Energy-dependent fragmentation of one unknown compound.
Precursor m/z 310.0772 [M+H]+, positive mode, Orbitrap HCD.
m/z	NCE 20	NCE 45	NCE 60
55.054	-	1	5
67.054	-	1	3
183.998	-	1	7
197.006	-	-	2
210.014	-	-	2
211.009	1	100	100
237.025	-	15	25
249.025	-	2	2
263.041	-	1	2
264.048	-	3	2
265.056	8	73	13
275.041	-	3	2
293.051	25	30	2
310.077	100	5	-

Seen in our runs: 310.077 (C14H17ClN3OS+) tops the low-energy scan, 211.009 (C9H8ClN2S+) tops the high-energy scan.
- What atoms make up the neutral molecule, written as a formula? C14H16ClN3OS
- Identify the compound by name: 1-(6-Chloro-4-methyl-1,3-benzothiazol-2-yl)piperidine-4-carboxamide
- Enter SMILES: Cc1cc(Cl)cc2sc(N3CCC(C(N)=O)CC3)nc12
